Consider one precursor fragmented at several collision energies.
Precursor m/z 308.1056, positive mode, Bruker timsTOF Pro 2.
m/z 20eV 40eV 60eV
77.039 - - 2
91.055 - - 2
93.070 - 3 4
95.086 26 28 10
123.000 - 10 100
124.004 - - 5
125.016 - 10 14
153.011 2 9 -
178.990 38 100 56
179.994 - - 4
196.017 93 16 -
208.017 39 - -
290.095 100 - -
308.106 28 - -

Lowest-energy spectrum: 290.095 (C16H17ClNO2+) on top. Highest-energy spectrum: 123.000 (C7H4Cl+) on top.
Which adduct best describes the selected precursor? [M+H]+
What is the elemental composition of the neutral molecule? C16H18ClNO3
SMILES: O=C(NCC1(CO)CCCC1)c1cc2cc(Cl)ccc2o1
